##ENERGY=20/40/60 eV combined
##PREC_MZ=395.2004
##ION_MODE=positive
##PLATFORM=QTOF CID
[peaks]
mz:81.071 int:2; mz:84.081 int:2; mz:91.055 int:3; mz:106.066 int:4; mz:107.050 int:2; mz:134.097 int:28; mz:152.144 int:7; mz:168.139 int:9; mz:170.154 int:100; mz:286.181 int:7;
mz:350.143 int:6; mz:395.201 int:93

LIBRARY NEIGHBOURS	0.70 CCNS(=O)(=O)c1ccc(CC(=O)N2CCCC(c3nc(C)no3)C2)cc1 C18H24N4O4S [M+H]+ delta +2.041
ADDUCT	[M+H]+
FORMULA	C20H30N2O4S
PRECURSOR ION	C20H31N2O4S+
DIAGNOSTIC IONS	91.055 = benzyl/tropylium; 84.081 = tetrahydropyridinium (piperidine type)
GROUPS	amide, sulfonamide, benzene ring, piperidine
SMILES	CCNS(=O)(=O)c1ccc(CC(=O)N2CCC(C3CCCOC3)CC2)cc1
